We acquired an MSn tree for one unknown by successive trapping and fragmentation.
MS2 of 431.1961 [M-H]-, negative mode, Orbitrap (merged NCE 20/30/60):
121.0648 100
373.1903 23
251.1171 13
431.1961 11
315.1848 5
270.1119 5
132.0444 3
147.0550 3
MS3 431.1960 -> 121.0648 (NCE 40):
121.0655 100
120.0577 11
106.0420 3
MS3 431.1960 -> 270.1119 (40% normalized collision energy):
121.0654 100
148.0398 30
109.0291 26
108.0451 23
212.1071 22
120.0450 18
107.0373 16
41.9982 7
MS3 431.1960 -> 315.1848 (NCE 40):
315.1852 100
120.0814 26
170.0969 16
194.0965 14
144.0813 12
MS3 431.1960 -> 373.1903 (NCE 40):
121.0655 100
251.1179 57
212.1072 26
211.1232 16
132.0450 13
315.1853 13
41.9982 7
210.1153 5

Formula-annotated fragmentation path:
C26H27N2O4- -(C2H2O2)-> C24H25N2O2-
1. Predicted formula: C26H28N2O4
2. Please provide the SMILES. Cc1cccc(C)c1OCC(=O)Nc1cccc(NC(=O)COc2c(C)cccc2C)c1
3. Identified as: 2-(2,6-dimethylphenoxy)-N-(3-{[(2,6-dimethylphenoxy)acetyl]amino}phenyl)acetamide
